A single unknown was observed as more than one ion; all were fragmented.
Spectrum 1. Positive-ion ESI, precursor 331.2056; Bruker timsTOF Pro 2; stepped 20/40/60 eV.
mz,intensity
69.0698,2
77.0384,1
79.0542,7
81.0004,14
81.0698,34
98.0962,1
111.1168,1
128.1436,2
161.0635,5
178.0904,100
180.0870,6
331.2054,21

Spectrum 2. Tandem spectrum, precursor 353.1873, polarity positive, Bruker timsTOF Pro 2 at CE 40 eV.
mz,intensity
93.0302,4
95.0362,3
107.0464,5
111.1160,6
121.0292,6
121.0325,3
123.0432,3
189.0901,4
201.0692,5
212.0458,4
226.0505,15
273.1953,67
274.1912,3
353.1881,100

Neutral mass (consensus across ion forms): 330.1983 from 331.2056 as [M+H]+, 330.1981 from 353.1873 as [M+Na]+
Formula: C16H30N2O3S
Fragments: from the [M+H]+ precursor, 178.0904 C7H16NO2S+, 161.0635 C7H13O2S+, 81.0698 C6H9+, 81.0004 CH5O2S+, 79.0542 C6H7+
Smiles: CC1CCC(NC(=O)NC2CCC(S(C)(=O)=O)CC2)CC1C
